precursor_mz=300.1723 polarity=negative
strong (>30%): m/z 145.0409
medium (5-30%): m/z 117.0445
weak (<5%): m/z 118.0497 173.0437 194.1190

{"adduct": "[M-H]-", "formula": "C17H23N3O2", "fragments": "145.0409 C8H5N2O-, 117.0445 C7H5N2-", "smiles": "c1ccc2[nH]c(=O)n(CC(=O)N(C)C3CCC(C)CC3)c2c1", "instrument": "Bruker timsTOF Pro 2", "collision_energy": "40 eV", "ccs": "170.7"}
